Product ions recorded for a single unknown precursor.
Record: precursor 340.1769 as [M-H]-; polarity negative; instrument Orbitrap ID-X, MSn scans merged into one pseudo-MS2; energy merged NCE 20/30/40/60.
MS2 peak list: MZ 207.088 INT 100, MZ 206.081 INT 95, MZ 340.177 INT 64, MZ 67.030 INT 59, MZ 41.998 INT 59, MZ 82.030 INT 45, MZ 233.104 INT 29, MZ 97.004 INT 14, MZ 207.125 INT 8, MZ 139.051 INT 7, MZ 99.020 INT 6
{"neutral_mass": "341.1852", "precursor_ion": "C18H22N5O2-", "formula": "C18H23N5O2", "groups": "amide, urea, benzene ring, imidazole", "smiles": "Cc1ccc(N2CCN(CC(=O)NCCCn3ccnc3)C2=O)cc1"}
